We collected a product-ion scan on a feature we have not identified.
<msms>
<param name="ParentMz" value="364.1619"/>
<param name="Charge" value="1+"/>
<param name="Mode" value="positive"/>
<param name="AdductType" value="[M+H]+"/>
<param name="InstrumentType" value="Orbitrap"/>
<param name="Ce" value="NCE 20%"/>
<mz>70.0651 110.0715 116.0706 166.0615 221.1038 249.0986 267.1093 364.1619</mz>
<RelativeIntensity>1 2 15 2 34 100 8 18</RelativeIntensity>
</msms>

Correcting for [M+H]+, the parent compound comes out at 364.1619 - 1.0073 = 363.1546 Da.
Neutral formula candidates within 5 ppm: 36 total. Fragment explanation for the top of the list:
C16H21N5O5 +1.0 ppm, 100%
C9H27ClN7O4P -1.2 ppm, 98%
C14H23F2N5O2S +1.6 ppm, 100%
C16H29NO4S2 +2.3 ppm, 98%
C10H22N9O4P +3.8 ppm, 100%
Candidate C16H21N5O5 preferred (+1.0 ppm, RDBE 9); candidates such as C10H22N9O4P achieve the same coverage only with more heteroatom kinds.
Working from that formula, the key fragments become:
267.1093 C11H15N4O4+, loss of C5H7NO
249.0986 C11H13N4O3+, loss of C5H9NO2
221.1038 C10H13N4O2+, loss of C6H9NO3
116.0706 C5H10NO2+, loss of C11H12N4O3
Assigned: Pglu-his-pro / C16H21N5O5 / O=C1CCC(C(=O)NC(Cc2cnc[nH]2)C(=O)N2CCCC2C(=O)O)N1
Class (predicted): Polypeptides
